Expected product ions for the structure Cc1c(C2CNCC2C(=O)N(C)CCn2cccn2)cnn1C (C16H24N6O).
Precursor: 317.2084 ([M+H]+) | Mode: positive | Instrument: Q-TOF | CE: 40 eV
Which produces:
strong (>30%): 109.077 [C6H9N2+] 112.076 [C6H10NO+] 150.103 [C8H12N3+]
medium (5-30%): 121.076 [C7H9N2+] 123.092 [C7H11N2+] 126.103 [C6H12N3+] 135.092 [C8H11N2+] 138.103 [C7H12N3+] 163.087 [C9H11N2O+] 192.114 [C10H14N3O+] 206.129 [C11H16N3O+] 220.145 [C12H18N3O+]
weak (<5%): 96.045 [C5H6NO+] 100.076 [C5H10NO+] 147.092 [C9H11N2+] 153.103 [C8H13N2O+]
CCS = 174.9
